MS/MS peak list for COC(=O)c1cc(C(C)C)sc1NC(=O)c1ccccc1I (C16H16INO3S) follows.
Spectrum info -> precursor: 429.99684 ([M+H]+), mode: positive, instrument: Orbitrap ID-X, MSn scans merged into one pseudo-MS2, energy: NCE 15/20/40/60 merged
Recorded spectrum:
<msms>
<pt mz="50.01504" intensity="11"/>
<pt mz="65.03844" intensity="2"/>
<pt mz="66.04625" intensity="8"/>
<pt mz="76.03056" intensity="76"/>
<pt mz="94.04088" intensity="45"/>
<pt mz="104.02531" intensity="12"/>
<pt mz="202.93500" intensity="16"/>
<pt mz="220.94529" intensity="5"/>
<pt mz="230.93000" intensity="100"/>
<pt mz="397.97034" intensity="41"/>
<pt mz="429.99632" intensity="2"/>
</msms>
